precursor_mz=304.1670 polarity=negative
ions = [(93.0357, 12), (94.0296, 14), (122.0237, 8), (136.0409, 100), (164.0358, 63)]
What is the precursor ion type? [M-H]-. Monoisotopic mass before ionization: 305.1739. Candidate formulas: C16H23N3O3 (+1.1 ppm), C10H24N7O2P (+4.5 ppm), C15H28ClNO3 (-4.9 ppm), C16H26ClF2N (+6.9 ppm), C12H19N9O (+9.9 ppm); 16 CHNOPSFCl formulas within 10 ppm. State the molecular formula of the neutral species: C16H23N3O3. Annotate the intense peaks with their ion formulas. 164.0358 C8H6NO3-; 136.0409 C7H6NO2-; 122.0237 C6H4NO2-; 94.0296 C5H4NO-; 93.0357 C6H5O-. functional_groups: amide; tertiary amine; pyridine; pyrrolidine. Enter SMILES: Cc1cc(O)cc(=O)n1CC(=O)N1CC2CN(C)CC2(C)C1. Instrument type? Bruker timsTOF Pro 2. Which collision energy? 40 eV. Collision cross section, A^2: 184.1.
